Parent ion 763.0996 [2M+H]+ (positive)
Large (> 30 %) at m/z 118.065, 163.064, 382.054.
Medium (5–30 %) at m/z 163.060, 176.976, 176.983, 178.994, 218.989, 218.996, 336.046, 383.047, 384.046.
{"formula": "C15H15N3O5S2", "fragments": "218.989 C6H7N2O3S2+; 178.994 C4H7N2O2S2+; 118.065 C8H8N+", "smiles": "CC(=O)Nc1nc(C)c(S(=O)(=O)N2c3ccccc3CC2C(=O)O)s1", "instrument": "Bruker timsTOF Pro 2", "collision_energy": "stepped 20/40/60 eV"}
